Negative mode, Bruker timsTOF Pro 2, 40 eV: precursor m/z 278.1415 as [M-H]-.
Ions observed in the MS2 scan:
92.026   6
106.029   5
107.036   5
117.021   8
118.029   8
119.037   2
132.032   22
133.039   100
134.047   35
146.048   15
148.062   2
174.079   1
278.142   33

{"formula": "C16H17N5", "smiles": "c1ccc2c(c1)CCC(CNc1ncnc3nc[nH]c13)C2", "name": "N-[(1,2,3,4-tetrahydronaphthalen-2-yl)methyl]-7H-purin-6-amine"}
